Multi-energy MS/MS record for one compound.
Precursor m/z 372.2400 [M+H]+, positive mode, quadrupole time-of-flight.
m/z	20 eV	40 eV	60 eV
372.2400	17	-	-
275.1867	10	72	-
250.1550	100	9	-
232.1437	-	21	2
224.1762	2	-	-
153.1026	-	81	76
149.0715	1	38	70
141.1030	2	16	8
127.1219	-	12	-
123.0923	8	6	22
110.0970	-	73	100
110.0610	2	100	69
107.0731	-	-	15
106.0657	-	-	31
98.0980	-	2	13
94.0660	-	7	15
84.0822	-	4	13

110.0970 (C7H12N+) becomes the base peak at high energy, while 250.1550 (C13H20N3O2+) holds that role at low energy.
FRAGMENTS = 275.1867 C15H23N4O+, 250.1550 C13H20N3O2+, 232.1437 C13H18N3O+, 153.1026 C8H13N2O+, 149.0715 C8H9N2O+, 141.1030 C7H13N2O+, 127.1219 C7H15N2+, 123.0923 C7H11N2+
FORMULA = C20H29N5O2
SMILES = Cc1cnccc1CNC(=O)NCC1CCN(Cc2nc(C)c(C)o2)CC1
